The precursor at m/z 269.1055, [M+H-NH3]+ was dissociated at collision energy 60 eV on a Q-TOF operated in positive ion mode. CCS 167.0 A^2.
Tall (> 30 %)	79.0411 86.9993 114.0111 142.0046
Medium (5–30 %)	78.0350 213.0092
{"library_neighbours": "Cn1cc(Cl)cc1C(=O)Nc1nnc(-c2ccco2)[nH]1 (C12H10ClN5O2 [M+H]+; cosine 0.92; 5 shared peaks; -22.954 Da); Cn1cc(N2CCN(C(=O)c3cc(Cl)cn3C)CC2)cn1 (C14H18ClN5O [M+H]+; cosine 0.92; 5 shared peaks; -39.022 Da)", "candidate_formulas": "C13H20ClN3O2 (+1.3 ppm), C12H20N3O3P (+1.9 ppm), C9H21FN3O4P (-2.1 ppm), C19H15N3 (-6.4 ppm); 22 CHNOPSFCl formulas within 10 ppm", "formula": "C13H20ClN3O2", "smiles": "CCC(NC(=O)c1cc(Cl)cn1C)(C(N)=O)C(C)C"}
